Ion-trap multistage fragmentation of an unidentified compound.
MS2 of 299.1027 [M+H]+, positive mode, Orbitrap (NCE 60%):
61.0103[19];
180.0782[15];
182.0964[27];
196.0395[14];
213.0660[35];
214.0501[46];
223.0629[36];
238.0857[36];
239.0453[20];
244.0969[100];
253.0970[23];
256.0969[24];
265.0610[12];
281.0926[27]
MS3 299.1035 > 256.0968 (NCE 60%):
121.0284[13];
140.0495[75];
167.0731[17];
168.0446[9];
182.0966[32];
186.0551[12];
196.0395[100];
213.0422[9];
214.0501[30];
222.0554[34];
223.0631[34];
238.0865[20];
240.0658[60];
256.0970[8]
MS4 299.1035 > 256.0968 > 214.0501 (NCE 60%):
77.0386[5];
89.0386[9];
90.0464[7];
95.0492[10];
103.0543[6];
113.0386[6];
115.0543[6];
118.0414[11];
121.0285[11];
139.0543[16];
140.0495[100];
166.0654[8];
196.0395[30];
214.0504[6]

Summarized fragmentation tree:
C16H15N2O4+ -(CHNO)-> C15H14NO3+ -(C3H6)-> C12H8NO3+
Determine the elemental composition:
C16H14N2O4
Structure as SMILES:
CC(C)c1ccc2oc3nc(N)c(C(=O)O)cc3c(=O)c2c1
Give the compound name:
amlexanox
